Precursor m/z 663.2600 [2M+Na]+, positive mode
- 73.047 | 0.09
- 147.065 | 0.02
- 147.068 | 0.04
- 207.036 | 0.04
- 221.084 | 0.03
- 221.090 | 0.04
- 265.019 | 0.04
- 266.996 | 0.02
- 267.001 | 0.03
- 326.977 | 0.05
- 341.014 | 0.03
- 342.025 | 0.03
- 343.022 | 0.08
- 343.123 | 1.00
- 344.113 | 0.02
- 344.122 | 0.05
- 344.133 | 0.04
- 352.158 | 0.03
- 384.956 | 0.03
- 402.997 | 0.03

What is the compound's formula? C14H19F3N2O3. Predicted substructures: amide; lactam; morpholine; trifluoromethyl. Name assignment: 4-{8-oxa-5-azaspiro[3.5]nonane-5-carbonyl}-1-(2,2,2-trifluoroethyl)pyrrolidin-2-one. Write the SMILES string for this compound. O=C1CC(C(=O)N2CCOCC23CCC3)CN1CC(F)(F)F. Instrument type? Bruker timsTOF Pro 2. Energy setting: 60 eV. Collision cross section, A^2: 235.2.
